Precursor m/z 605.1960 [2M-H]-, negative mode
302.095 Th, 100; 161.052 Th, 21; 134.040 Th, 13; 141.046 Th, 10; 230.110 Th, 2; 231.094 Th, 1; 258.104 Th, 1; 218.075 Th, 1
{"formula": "C15H14FN3O3", "fragments": "302.095 C15H13FN3O3-, 161.052 C9H6FN2-, 141.046 C9H5N2-", "smiles": "O=C(O)CN(C(=O)c1ccn(-c2ccccc2F)n1)C1CC1", "instrument": "Bruker timsTOF Pro 2", "collision_energy": "stepped 20/40/60 eV", "ccs": "225.9"}
